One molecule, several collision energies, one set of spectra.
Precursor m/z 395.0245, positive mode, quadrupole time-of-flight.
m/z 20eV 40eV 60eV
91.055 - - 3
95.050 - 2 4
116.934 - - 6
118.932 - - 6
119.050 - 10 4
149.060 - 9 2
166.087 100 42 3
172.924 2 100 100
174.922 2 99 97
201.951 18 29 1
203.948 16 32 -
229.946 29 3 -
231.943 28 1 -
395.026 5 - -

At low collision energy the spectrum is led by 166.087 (C9H12NO2+); at high energy, 172.924 (C5H2BrO2+) takes over.
1. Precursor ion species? [M+H]+
2. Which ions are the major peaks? 229.946 C7H5BrNO3+, 201.951 C6H5BrNO2+, 172.924 C5H2BrO2+, 166.087 C9H12NO2+
3. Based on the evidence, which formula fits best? C16H15BrN2O5
4. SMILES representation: O=C(CNC(=O)c1ccc(Br)o1)NCC1COc2ccccc2O1
5. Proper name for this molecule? 2-[(5-bromofuran-2-yl)formamido]-N-[(2,3-dihydro-1,4-benzodioxin-2-yl)methyl]acetamide
